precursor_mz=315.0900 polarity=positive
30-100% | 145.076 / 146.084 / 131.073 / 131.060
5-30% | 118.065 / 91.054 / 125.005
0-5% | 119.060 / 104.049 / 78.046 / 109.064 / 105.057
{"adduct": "[M+H]+", "neutral_mass": "314.0837", "candidate_formulas": "C7H13ClF2N8O2 (+2.9 ppm), C15H14N4O2S (-3.3 ppm), C8H19N4O5PS (+4.3 ppm); 31 CHNOPSFCl formulas within 5 ppm", "formula": "C15H14N4O2S", "smiles": "Cc1ccc(-n2nnnc2CS(=O)(=O)c2ccccc2)cc1", "name": "1-(4-methylphenyl)-5-[(phenylsulfonyl)methyl]-1H-tetrazole", "instrument": "Orbitrap ID-X", "collision_energy": "60% (normalized)"}
